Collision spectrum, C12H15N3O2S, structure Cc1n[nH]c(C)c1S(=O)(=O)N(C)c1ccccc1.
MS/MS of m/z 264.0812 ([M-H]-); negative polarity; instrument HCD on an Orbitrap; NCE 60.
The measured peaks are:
41.998 (9), 55.019 (17), 63.962 (4, O2S-), 94.054 (100, C5H6N2-), 95.061 (4, C5H7N2-), 109.041 (5), 110.049 (45), 158.016 (14, C5H6N2O2S-)
